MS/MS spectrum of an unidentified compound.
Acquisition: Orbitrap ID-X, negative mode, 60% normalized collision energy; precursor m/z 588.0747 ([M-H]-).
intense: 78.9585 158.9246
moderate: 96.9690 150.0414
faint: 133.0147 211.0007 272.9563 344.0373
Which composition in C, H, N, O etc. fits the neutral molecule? C16H25N5O15P2. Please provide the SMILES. CC1OC(OP(=O)(O)OP(=O)(O)OCC2OC(n3cnc4c(=O)nc(N)[nH]c43)C(O)C2O)C(O)C(O)C1O. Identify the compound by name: GDP-L-fucose.
